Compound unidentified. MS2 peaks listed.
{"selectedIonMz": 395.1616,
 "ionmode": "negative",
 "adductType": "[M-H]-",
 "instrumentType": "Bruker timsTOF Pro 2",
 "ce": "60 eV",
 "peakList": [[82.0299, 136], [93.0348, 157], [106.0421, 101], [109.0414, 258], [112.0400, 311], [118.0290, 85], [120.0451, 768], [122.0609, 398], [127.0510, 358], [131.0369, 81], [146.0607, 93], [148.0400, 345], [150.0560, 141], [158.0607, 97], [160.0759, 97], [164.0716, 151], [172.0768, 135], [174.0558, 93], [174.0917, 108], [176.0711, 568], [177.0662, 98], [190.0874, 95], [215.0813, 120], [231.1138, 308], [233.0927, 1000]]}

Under [M-H]-, neutral M equals 395.1616 + 1.0073 = 396.1689 Da.
A 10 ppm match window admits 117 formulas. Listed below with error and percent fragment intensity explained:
C15H24N8O3S -0.8 ppm, 100%
C22H24N2O5 +0.9 ppm, 100%
C19H25FN2O6 -2.0 ppm, 100%
Tie-break: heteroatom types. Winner C22H24N2O5 (+0.9 ppm, RDBE 12); runner-up C15H24N8O3S needs more element kinds.
How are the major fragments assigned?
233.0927 C12H13N2O3-, loss of C10H10O2
231.1138 C13H15N2O2-, loss of C9H8O3
176.0711 C10H10NO2-, loss of C12H13NO3
148.0400 C8H6NO2-, loss of C14H17NO3
127.0510 C5H7N2O2-, loss of C17H16O3
122.0609 C7H8NO-, loss of C15H15NO4
120.0451 C7H6NO-, loss of C15H17NO4
112.0400 C5H6NO2-, loss of C17H17NO3
109.0414 C5H5N2O-, loss of C17H18O4
Pretty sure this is Cc1ccc(CN2C(=O)CCC2C(=O)NCc2cccc(OCC(=O)O)c2)cc1 - formula checks out as C22H24N2O5.
